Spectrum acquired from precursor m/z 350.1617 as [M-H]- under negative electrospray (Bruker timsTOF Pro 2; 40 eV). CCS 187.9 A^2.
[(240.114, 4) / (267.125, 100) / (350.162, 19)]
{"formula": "C19H21N5O2", "smiles": "Cc1[nH]c(C#N)cc1C(=O)N1CC2CCCC2(c2nnc(C3CC3)o2)C1"}
